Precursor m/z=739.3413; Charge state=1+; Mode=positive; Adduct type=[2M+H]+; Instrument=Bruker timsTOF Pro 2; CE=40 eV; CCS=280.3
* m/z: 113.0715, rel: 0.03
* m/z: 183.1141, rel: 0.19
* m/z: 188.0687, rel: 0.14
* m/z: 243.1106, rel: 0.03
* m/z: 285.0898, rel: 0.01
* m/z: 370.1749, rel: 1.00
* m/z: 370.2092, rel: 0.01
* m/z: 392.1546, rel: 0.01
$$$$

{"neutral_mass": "369.1664", "formula": "C18H22F3N3O2", "smiles": "O=C(C1CCC(=O)N(C)C1c1ccc(C(F)(F)F)cc1)N1CCC(N)C1", "name": "5-[(3R)-3-aminopyrrolidine-1-carbonyl]-1-methyl-6-[4-(trifluoromethyl)phenyl]piperidin-2-one"}
